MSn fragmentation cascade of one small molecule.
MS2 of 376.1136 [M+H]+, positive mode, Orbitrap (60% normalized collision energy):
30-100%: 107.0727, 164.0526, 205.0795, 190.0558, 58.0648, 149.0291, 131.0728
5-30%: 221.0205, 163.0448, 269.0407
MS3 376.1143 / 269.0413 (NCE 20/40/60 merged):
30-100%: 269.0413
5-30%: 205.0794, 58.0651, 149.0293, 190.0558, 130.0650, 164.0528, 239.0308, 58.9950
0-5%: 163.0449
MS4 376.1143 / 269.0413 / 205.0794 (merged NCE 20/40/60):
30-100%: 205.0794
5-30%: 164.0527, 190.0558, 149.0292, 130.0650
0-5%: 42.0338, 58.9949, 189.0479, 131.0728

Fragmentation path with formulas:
C18H22N3O2S2+, minus C7H9N gives C11H13N2O2S2+, minus O2S gives C11H13N2S+
- What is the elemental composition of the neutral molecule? C18H21N3O2S2
- Elucidated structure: Cc1cccc(NS(=O)(=O)c2c(C)sc(C)c2-c2n[nH]c(C)c2C)c1
- Identity: 4-(3,4-DIMETHYL-1H-PYRAZOL-5-YL)-2,5-DIMETHYL-N-(3-METHYLPHENYL)THIOPHENE-3-SULFONAMIDE
